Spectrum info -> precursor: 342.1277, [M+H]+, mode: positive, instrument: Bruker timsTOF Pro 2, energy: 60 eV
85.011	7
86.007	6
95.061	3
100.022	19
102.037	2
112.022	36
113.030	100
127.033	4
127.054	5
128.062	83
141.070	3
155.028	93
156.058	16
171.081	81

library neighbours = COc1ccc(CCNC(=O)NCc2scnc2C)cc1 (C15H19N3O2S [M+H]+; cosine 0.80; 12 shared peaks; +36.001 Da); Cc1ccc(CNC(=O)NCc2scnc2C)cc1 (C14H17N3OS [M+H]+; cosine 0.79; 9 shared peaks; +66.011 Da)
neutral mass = 341.1198
candidate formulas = C18H19N3O2S (+1.8 ppm), C13H14F3N7O (-2.3 ppm), C23H16FNO (-3.4 ppm), C17H24ClNO2S (-3.5 ppm), C11H21F5NO3P (+7.3 ppm); 64 CHNOPSFCl formulas within 10 ppm
formula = C18H19N3O2S
fragments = 171.081 C12H11O+; 155.028 C6H7N2OS+; 128.062 C10H8+; 113.030 C5H7NS+; 112.022 C5H6NS+
smiles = COc1ccc2cc(CNC(=O)NCc3scnc3C)ccc2c1
